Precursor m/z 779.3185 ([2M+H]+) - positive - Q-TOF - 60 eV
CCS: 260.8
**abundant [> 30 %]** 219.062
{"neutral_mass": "389.1551", "formula": "C20H21F2N3O3", "precursor_ion": "C40H43F4N6O6+", "rdbe": "11", "smiles": "CCN1CCN(C(=O)NCc2ccc(Oc3ccccc3F)c(F)c2)CC1=O"}
